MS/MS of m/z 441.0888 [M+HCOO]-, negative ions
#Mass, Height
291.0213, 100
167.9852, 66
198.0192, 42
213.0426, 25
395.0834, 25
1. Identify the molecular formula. C18H21ClN2O4S
2. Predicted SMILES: COc1ccc(NC(=O)CN(CCc2ccccc2)S(C)(=O)=O)cc1Cl
3. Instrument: Orbitrap ID-X
4. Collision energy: merged NCE 20/30/60
